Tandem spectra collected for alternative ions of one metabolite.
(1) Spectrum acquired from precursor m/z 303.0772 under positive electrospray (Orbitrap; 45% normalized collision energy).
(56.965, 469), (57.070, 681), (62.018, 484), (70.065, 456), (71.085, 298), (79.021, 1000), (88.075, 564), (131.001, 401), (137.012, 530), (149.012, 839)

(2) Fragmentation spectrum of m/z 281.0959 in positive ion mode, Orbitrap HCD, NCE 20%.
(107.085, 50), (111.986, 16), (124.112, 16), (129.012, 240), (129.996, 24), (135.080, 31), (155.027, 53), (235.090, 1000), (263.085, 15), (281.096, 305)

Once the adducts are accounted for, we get 280.0880 from 303.0772 as [M+Na]+; 280.0886 from 281.0959 as [M+H]+.
1. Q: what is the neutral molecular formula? C13H16N2O3S
2. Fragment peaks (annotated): from the [M+Na]+ precursor, 71.085 C5H11+, 70.065 C4H8N+, 57.070 C4H9+
3. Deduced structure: O=C(O)C1CC2CCCCC2N1C(=O)c1cscn1
4. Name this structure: 1-(1,3-thiazole-4-carbonyl)-octahydro-1H-indole-2-carboxylic acid
